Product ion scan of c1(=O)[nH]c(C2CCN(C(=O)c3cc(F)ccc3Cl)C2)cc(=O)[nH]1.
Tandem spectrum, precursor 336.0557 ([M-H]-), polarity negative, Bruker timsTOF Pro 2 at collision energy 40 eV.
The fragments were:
336.0560 12 C15H12ClFN3O3-
293.0513 100
292.0641 2 C14H12ClFN3O-
251.0392 5
163.0517 5 C8H7N2O2-
151.0516 43 C7H7N2O2-
137.0351 3 C6H5N2O2-
128.9914 4 C6H3ClF-
108.0451 2
107.0623 3
